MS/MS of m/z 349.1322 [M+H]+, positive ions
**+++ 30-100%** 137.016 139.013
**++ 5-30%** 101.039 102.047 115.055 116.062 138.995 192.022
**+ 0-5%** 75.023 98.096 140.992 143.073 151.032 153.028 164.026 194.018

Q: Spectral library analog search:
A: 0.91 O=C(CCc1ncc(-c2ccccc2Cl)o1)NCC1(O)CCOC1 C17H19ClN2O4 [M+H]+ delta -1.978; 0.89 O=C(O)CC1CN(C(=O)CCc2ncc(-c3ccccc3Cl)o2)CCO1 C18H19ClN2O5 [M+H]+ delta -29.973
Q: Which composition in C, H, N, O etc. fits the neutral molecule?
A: C18H21ClN2O3
Q: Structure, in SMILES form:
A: C(=O)(CCc1ncc(-c2ccccc2Cl)o1)N1CC(C)OC(C)C1
Q: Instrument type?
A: Bruker timsTOF Pro 2
Q: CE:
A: 60 eV
Q: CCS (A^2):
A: 188.0
